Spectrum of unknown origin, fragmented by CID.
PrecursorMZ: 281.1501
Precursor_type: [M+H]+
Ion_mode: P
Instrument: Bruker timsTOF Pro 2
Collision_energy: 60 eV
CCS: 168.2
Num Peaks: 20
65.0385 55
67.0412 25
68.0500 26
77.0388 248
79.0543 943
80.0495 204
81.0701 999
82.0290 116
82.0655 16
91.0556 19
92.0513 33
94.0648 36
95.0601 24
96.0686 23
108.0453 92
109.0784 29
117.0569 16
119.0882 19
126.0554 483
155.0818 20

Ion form [M+H]+; neutral M computed as 281.1501 - 1.0073 = 280.1428.
18 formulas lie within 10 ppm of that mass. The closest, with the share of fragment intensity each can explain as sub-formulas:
C14H20N2O4 +1.8 ppm, 100%
C15H16N6 -2.9 ppm, 85%
C8H21N6O3P +5.5 ppm, 89%
C12H17FN6O -7.0 ppm, 100%
Rather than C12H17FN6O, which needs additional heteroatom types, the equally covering C14H20N2O4 is selected (+1.8 ppm, RDBE 6).
Fragment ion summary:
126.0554 C6H8NO2+, loss of C8H13NO2
81.0701 C6H9+, loss of C8H12N2O4
80.0495 C5H6N+, loss of C9H15NO4
79.0543 C6H7+, loss of C8H14N2O4
77.0388 C6H5+, loss of C8H16N2O4
Formula C14H20N2O4 - structure CC1(C)CCC(C(=O)N2CC(c3cc(CO)on3)C2)O1.
